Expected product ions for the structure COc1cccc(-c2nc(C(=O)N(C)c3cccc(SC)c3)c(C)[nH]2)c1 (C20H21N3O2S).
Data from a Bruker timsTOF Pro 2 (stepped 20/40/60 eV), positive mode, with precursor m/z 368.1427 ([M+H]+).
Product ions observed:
[134.0606,4%] "C8H8NO+"
[146.0605,3%]
[160.0762,18%]
[172.0641,4%] "C10H8N2O+"
[174.0554,5%]
[200.0583,7%] "C11H8N2O2+"
[215.0822,100%] "C12H11N2O2+"
[368.1436,12%] "C20H22N3O2S+"
Collision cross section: 187.5
